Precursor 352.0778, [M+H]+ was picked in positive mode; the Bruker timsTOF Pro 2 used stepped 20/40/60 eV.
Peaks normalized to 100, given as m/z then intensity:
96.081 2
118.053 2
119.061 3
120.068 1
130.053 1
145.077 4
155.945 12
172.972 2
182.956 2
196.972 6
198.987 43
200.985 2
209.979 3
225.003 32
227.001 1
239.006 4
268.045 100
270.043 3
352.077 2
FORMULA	C14H18BrN5O
GROUPS	tertiary amine; aniline nitrogen; pyridine; piperazine; aryl bromide
SMILES	Cc1noc(C(C)N2CCN(c3ncccc3Br)CC2)n1
